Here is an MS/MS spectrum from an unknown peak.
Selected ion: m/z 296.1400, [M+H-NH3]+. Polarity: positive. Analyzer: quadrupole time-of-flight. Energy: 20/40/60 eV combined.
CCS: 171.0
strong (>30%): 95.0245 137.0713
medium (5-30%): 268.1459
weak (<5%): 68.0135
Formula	C17H20N4O2
Groups	amide, benzene ring, pyrazole
Smiles	c1ccc2c(c1)CN(C(=O)c1cnn(C(C)C)c1)C(C(N)=O)C2
